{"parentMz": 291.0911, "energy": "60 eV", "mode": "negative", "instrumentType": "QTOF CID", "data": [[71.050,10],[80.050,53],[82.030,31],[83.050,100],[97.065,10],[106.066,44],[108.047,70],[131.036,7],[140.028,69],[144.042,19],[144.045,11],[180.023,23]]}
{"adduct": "[M-H]-", "formula": "C15H17ClN2O2", "smiles": "Cc1ccc(NC(=O)CCc2c(C)noc2C)cc1Cl"}
